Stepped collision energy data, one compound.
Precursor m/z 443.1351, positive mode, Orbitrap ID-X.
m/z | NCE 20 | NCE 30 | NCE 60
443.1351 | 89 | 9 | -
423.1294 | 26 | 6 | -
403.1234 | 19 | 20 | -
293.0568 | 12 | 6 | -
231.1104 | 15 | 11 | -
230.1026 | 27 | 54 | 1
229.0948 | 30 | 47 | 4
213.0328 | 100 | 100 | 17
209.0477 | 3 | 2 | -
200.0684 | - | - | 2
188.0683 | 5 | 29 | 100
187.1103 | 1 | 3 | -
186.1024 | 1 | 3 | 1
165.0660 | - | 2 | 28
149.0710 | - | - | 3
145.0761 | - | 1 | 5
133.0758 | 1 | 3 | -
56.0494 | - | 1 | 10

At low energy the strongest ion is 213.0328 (C8H9N2O3S+), but at high energy 188.0683 (C9H9F3N+) outgrows it.
Identify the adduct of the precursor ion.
[M+H]+
What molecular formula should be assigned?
C19H21F3N4O3S
SMILES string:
n12cc(S(=O)(=O)N3CCN(c4cccc(C(F)(F)F)c4)CC3)cc1C(=O)NCCC2
Title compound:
8-({4-[3-(TRIFLUOROMETHYL)PHENYL]PIPERAZIN-1-YL}SULFONYL)-1H,2H,3H,4H,5H-PYRROLO[1,2-A][1,4]DIAZEPIN-1-ONE
